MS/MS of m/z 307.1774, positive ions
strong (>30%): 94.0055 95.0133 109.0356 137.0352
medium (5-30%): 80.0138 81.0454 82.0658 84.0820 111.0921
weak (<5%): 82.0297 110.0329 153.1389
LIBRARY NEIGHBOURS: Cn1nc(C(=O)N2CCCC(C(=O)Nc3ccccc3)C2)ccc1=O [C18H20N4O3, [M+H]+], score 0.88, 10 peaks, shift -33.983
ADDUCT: [M+H]+
NEUTRAL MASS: 306.1692
FORMULA: C15H22N4O3
FRAGMENTS: 137.0352 C6H5N2O2+, 81.0454 C4H5N2+, 80.0138 C4H2NO+
NAME: 1-(1-methyl-6-oxo-1,6-dihydropyridazine-3-carbonyl)-N-propylpiperidine-3-carboxamide
SMILES: CCCNC(=O)C1CCCN(C(=O)c2ccc(=O)n(C)n2)C1
INSTRUMENT: Bruker timsTOF Pro 2
COLLISION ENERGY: 60 eV
CCS: 175.8
